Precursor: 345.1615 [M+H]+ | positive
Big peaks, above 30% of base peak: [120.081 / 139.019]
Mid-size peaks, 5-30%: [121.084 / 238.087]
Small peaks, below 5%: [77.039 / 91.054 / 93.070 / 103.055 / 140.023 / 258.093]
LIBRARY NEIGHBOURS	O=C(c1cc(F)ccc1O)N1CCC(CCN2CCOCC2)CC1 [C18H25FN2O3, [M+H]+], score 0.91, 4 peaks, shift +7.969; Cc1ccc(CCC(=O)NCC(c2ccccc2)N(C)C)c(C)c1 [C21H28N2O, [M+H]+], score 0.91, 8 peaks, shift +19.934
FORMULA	C19H21FN2O3
PRECURSOR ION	C19H22FN2O3+
FRAGMENTS	238.087 C15H12NO2+; 139.019 C7H4FO2+; 120.081 C8H10N+
SMILES	Cc1ccc(CN2CCOCC2)cc1NC(=O)c1c(O)cccc1F
INSTRUMENT	Bruker timsTOF Pro 2
COLLISION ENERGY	40 eV
CCS	184.1
